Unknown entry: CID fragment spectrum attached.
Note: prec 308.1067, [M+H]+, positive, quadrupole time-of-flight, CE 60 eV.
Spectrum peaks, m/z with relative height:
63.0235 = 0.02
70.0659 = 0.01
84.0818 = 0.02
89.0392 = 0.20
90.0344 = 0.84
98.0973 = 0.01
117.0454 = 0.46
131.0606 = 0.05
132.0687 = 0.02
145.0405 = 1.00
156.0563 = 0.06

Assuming [M+H]+, what neutral mass results? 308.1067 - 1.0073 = 307.0994 Da.
Of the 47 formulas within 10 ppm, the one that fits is C14H17N3O3S (+1.2 ppm, RDBE 8).
Fragment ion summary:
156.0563 C9H6N3+, loss of C5H12O3S
145.0405 C8H5N2O+, loss of C6H13NO2S
117.0454 C7H5N2+, loss of C7H13NO3S
Proposed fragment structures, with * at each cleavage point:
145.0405 *C(=O)c1n[nH]c2ccccc12
117.0454 *c1n[nH]c2ccccc12
Taken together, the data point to CC1(C)CN(C(=O)c2n[nH]c3ccccc23)CCS1(=O)=O (C14H17N3O3S).
